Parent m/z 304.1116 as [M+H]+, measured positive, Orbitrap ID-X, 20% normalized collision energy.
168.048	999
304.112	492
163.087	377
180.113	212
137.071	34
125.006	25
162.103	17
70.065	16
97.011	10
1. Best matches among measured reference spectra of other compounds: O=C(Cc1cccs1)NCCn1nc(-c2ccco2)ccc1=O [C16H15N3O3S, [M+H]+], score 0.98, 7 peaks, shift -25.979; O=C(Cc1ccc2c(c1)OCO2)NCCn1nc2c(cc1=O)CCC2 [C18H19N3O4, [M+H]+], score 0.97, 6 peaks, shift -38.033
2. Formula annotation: C15H17N3O2S
3. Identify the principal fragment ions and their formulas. 180.113 C9H14N3O+, 168.048 C8H10NOS+, 163.087 C9H11N2O+, 137.071 C7H9N2O+
4. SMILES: O=C(Cc1cccs1)NCCn1nc2c(cc1=O)CCC2
